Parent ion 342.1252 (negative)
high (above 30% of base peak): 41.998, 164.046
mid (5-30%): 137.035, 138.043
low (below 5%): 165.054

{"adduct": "[M-H]-", "formula": "C18H18FN3O3", "smiles": "O=C(C(c1ccc(F)cc1)C1CC1)N1CCc2c([nH]c(=O)[nH]c2=O)C1", "instrument": "Orbitrap ID-X", "collision_energy": "NCE 60%"}
